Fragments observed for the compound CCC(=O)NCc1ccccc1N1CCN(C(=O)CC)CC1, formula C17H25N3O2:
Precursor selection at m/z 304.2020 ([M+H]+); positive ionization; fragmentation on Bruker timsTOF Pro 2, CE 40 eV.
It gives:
[83.0613, 2]
[100.0776, 2]
[118.0663, 7]
[120.0821, 39]
[126.0925, 10]
[130.0665, 2]
[131.0736, 4]
[132.0821, 6]
[146.0975, 39]
[158.0974, 3]
[160.1009, 4]
[161.1067, 3]
[163.1242, 34]
[173.1079, 2]
[174.1163, 28]
[175.1241, 100]
[176.1080, 5]
[231.1503, 11]
CCS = 174.0
